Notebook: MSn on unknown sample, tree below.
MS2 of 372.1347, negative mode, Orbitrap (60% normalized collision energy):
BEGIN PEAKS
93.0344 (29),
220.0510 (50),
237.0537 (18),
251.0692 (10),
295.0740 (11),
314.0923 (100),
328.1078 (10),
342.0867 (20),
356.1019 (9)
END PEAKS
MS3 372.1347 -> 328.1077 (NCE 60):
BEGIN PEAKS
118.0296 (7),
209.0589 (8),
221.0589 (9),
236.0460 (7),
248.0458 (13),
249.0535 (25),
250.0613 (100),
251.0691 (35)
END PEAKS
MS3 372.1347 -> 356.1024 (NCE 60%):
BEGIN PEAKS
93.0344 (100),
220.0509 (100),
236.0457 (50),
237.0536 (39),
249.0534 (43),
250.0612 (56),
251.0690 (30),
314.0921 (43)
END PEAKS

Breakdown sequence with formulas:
C22H18N3O3- -(C2H4O)-> C20H14N3O2-
C22H18N3O3- -(CH4)-> C21H14N3O3-
Which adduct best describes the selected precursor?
[M-H]-
Anyone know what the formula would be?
C22H19N3O3
Give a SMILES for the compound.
c1(OC)cc2ncnc(Nc3ccc(Oc4ccccc4)cc3)c2cc1OC
